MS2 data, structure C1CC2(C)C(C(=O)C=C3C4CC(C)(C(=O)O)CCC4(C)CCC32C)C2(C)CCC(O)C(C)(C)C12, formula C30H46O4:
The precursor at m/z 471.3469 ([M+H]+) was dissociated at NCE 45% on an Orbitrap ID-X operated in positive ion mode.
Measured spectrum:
**DOMINANT, over 30%** 471.347, 177.164, 175.148, 135.117, 121.101, 95.085
**INTERMEDIATE, 5 to 30%** 425.342, 221.154, 189.164, 161.132, 149.132, 147.117, 133.101, 123.117, 119.085, 109.101, 107.085, 81.070
